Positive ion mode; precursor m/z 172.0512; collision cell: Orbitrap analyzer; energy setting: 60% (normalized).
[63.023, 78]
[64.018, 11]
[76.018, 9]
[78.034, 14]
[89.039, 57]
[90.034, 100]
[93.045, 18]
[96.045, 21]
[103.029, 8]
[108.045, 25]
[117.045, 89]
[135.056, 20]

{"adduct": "[M+H-H2O]+", "candidate_formulas": "C4H10F3N3S (-1.4 ppm), C6H8FN3O3 (-2.5 ppm), C9H7N3O2 (+3.5 ppm)", "formula": "C9H7N3O2", "fragments": "108.045 C6H6NO+; 96.045 C5H6NO+; 90.034 C6H4N+; 78.034 C5H4N+; 63.023 C5H3+", "smiles": "O=C(O)c1cccnc1-n1cccn1"}
